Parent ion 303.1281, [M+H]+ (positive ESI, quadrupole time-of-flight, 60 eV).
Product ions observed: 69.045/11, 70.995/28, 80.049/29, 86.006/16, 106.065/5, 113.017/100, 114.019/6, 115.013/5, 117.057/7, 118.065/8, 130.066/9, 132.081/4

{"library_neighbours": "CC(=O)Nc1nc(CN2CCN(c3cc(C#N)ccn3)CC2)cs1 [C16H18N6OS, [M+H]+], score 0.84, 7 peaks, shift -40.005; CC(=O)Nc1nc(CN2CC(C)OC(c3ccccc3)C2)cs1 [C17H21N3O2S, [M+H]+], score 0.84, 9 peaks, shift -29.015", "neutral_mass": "302.1201", "formula": "C15H18N4OS", "precursor_ion": "C15H19N4OS+", "smiles": "C1CCC(c2cccnc2)N1Cc1csc(NC(C)=O)n1"}
